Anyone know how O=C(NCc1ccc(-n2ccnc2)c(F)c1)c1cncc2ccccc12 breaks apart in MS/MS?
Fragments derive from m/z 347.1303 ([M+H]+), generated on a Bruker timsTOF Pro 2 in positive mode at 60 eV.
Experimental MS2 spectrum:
strong (>30%): 128.050 [C9H6N+] 148.056 176.075 [C10H9FN2+]
medium (5-30%): 101.039 107.030 [C7H4F+] 108.037 [C7H5F+] 129.058 130.065 [C9H8N+] 155.061 156.068 [C10H8N2+] 175.067 [C10H8FN2+] 190.078 [C10H9FN3+]
CCS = 193.6
